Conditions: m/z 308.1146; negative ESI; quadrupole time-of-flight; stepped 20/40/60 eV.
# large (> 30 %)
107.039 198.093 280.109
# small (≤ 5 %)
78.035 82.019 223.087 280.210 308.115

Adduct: [M-H]-
Candidate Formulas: C16H15N5O2 (-2.3 ppm), C12H23NO6S (-8.8 ppm), C10H17F2N5O4 (-9.7 ppm); 29 CHNOPSFCl formulas within 10 ppm
Formula: C16H15N5O2
Precursor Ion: C16H14N5O2-
Rdbe: 12
Smiles: c1ccc(C)cc1Oc1ccc(NC(=O)Cn2cnnn2)cc1
